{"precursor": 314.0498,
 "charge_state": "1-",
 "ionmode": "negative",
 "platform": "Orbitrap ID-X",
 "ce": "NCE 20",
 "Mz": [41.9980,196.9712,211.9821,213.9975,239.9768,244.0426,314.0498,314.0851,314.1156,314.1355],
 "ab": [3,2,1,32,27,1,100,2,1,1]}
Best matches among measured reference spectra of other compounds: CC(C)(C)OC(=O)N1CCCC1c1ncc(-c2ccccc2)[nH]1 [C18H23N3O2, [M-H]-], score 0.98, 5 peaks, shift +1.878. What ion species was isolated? [M-H]-. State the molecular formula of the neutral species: C12H18BrN3O2. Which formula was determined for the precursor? C12H17BrN3O2-. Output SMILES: CC(C)(C)OC(=O)N1CCCC1c1ncc(Br)[nH]1.
